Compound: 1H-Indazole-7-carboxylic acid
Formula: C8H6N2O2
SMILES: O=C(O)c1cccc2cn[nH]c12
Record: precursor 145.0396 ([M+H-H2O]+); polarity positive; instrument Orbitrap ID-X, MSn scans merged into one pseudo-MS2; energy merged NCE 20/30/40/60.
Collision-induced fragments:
63.0229 ... 299
64.0181 ... 285
81.0336 ... 127
90.0338 ... 999
117.0447 ... 911 "C7H5N2+"
145.0397 ... 141 "C8H5N2O+"
